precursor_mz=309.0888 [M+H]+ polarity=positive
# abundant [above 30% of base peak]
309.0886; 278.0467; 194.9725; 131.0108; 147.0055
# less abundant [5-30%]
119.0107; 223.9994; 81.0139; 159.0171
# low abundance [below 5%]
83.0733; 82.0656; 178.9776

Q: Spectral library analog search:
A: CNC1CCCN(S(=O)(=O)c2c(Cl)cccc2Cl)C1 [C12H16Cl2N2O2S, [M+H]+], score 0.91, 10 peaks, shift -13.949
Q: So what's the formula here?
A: C12H15F3N2O2S
Q: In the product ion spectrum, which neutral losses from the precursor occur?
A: CH5N (methylamine) to 278.0467
Q: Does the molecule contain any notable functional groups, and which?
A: secondary amine, sulfonamide, benzene ring, piperidine, aryl fluoride
Q: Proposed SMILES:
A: CNC1CCN(S(=O)(=O)c2cc(F)c(F)cc2F)CC1
Q: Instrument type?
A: Bruker timsTOF Pro 2
Q: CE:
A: stepped 20/40/60 eV
Q: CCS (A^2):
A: 161.1
